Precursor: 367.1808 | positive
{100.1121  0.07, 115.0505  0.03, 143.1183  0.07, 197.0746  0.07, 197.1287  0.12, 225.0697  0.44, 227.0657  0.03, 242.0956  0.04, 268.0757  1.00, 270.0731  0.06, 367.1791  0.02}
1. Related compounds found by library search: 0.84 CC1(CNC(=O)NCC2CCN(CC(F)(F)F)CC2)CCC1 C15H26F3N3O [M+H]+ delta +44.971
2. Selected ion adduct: [M+H]+
3. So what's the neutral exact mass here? 366.1726
4. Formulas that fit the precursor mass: C10H26N10OS2 (+0.8 ppm), C17H26N4O3S (+2.6 ppm), C15H23FN8S (-4.1 ppm), C10H26F3N6O3P (-5.7 ppm), C14H27F5N2OS (-7.9 ppm); 62 CHNOPSFCl formulas within 10 ppm
5. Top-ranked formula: C17H26N4O3S
6. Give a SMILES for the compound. CCCc1cc(O)nc(SC(C)C(=O)NC(=O)NC2CCCCC2)n1
7. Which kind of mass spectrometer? Bruker timsTOF Pro 2
8. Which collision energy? 20 eV
9. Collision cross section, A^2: 193.2
